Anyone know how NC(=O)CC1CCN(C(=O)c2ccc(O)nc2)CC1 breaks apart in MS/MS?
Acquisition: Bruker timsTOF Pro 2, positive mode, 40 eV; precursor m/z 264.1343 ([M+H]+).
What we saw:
strong (>30%): 122.0242 [C6H4NO2+]
medium (5-30%): 82.0659 [C5H8N+] 94.0294 [C5H4NO+] 126.0918 [C7H12NO+]
weak (<5%): 83.0501 [C5H7O+] 143.1184 [C7H15N2O+]
CCS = 160.0
